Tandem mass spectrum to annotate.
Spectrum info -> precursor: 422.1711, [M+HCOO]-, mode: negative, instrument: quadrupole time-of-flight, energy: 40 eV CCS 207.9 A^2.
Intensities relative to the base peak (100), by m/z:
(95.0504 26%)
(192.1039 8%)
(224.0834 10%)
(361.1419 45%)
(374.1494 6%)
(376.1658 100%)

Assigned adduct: [M+HCOO]-. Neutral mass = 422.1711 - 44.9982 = 377.1729 Da.
72 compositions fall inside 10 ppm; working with C22H23N3O3 (-2.8 ppm; RDBE 13).
Formulas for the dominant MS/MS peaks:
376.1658 C22H22N3O3-, loss of formic acid from the adduct (CH2O2)
224.0834 C13H10N3O-, loss of C10H14O4
192.1039 C11H14NO2-, loss of C12H10N2O3
95.0504 C6H7O-, loss of C17H17N3O4
Annotation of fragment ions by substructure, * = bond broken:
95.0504 *c1cc(C)oc1C
Our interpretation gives 2,5-dimethyl-N-[1-(quinoline-5-carbonyl)piperidin-4-yl]furan-3-carboxamide (C22H23N3O3): Cc1cc(C(=O)NC2CCN(C(=O)c3cccc4ncccc34)CC2)c(C)o1
